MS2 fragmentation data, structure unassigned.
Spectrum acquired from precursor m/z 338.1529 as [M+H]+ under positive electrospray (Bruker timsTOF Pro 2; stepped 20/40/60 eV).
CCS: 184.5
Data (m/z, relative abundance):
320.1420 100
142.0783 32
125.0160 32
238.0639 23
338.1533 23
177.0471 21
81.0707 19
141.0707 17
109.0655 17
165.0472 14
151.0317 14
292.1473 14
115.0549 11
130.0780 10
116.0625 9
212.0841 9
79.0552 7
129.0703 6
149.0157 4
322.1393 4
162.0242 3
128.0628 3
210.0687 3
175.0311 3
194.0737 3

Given [M+H]+, one obtains M = 338.1529 - 1.0073 = 337.1456 Da.
Of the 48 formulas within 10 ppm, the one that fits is C18H24ClNO3 (+3.4 ppm, RDBE 7).
What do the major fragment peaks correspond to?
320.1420 C18H23ClNO2+, loss of water (H2O)
238.0639 C12H13ClNO2+, loss of C6H12O
177.0471 C11H10Cl+, loss of C7H15NO3
142.0783 C11H10+, loss of C7H15ClNO3
125.0160 C7H6Cl+, loss of C11H19NO3; chlorobenzyl
Fragment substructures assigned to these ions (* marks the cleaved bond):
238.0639 *C(=O)N1CC(CO)C(c2ccc(Cl)cc2)C1
125.0160 *C(*)c1ccc(Cl)cc1
Formula C18H24ClNO3 - structure O=C(N1CC(CO)C(c2ccc(Cl)cc2)C1)C1(O)CCCCC1.
